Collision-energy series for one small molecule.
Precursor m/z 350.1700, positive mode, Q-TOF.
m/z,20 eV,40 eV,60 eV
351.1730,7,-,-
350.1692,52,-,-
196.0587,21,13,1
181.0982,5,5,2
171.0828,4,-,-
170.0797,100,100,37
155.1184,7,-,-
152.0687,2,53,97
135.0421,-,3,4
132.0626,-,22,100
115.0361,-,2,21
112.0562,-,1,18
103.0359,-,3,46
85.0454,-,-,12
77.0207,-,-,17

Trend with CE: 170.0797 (C8H12NO3+) dominant early, 132.0626 (C5H10NO3+) dominant late.
- By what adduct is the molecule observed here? [M+NH4]+
- Identify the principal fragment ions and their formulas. 196.0587 C9H10NO4+, 170.0797 C8H12NO3+, 152.0687 C8H10NO2+, 132.0626 C5H10NO3+, 115.0361 C5H7O3+, 77.0207 C2H5O3+
- Assigned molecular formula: C17H20N2O5
- Give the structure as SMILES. Cc1ccc(N2CCC(C(=O)N3CCOC(C(=O)O)C3)C2=O)cc1
